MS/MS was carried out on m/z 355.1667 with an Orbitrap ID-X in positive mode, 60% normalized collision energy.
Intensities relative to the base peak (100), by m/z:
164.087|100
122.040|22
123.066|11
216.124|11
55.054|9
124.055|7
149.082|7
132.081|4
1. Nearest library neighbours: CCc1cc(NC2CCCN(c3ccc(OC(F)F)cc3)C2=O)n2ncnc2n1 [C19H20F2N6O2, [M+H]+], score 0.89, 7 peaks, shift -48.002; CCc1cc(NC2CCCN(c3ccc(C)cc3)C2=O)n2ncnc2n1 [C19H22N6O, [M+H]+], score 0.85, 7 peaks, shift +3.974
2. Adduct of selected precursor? [M+H]+
3. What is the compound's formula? C18H19FN6O
4. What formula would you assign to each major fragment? 216.124 C11H14N5+; 164.087 C10H11FN+; 124.055 C7H7FN+; 122.040 C7H5FN+; 55.054 C4H7+
5. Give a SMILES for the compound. CCc1cc(NC2CCCN(c3ccccc3F)C2=O)n2ncnc2n1
